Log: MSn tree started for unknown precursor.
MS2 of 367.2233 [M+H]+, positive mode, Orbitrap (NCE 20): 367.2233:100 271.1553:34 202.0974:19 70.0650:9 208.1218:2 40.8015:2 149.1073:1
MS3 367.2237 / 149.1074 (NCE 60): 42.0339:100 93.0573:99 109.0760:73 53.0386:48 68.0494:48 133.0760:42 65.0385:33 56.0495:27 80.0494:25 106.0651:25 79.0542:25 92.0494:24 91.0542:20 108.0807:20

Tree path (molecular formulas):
C20H27N6O+, minus C11H14N4O gives C9H13N2+
- Deduce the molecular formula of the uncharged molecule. C20H26N6O
- Structure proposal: Cc1nc2ccnn2c(C)c1CCC(=O)N1CCCC1c1c(C)n[nH]c1C
